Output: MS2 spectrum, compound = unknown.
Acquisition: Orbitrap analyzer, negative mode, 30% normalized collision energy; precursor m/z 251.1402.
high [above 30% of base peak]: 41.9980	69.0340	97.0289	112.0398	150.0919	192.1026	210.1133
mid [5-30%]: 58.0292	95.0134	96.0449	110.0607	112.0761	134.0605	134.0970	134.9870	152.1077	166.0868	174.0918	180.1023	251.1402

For [M-H]- the neutral molecule weighs 251.1402 + 1.0073 = 252.1475.
Candidate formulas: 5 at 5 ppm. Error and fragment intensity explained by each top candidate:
C13H20N2O3 +0.3 ppm, 87%
C8H21ClN6O +3.7 ppm, 43%
C7H21N6O2P +4.4 ppm, 81%
Result: C13H20N2O3 explains the most MS/MS signal at +0.3 ppm, RDBE 5.
Major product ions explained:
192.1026 C11H14NO2-, loss of C2H5NO
112.0398 C5H6NO2-, loss of C8H13NO
97.0289 C5H5O2-, loss of C8H14N2O
69.0340 C4H5O-, loss of C9H14N2O2
41.9980 CNO-, loss of C12H19NO2; cyanate
The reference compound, Cc1noc(C)c1CC(=O)NC1(CO)CCCC1, has the formula C13H20N2O3.
